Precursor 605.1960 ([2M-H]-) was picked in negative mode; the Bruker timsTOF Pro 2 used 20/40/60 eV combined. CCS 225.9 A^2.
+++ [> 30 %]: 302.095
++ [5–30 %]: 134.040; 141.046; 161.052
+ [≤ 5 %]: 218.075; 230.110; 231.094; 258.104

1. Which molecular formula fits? C15H14FN3O3
2. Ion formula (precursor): C30H27F2N6O6-
3. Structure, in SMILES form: O=C(O)CN(C(=O)c1ccn(-c2ccccc2F)n1)C1CC1
